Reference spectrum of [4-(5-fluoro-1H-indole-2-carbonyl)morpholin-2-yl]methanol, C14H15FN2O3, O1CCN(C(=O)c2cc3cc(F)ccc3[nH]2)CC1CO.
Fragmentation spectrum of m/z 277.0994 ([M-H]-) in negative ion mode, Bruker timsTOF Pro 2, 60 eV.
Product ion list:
MAJOR (above 30% of base peak):
134.041
MODERATE (5-30%):
113.027 / 114.034
MINOR (below 5%):
114.038 / 133.031 / 133.036 / 133.038
CCS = 159.1
